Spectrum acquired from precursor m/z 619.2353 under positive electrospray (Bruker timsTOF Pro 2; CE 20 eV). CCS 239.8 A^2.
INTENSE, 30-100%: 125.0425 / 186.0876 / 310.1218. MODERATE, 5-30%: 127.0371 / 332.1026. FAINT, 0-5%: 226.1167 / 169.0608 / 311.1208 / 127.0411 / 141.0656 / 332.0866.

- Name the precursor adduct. [2M+H]+
- Neutral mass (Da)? 309.1147
- What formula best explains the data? C14H19N3O3S
- Structure, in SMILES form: C=CCNC(=O)C(=O)NCC(=O)NC(CC)c1cccs1
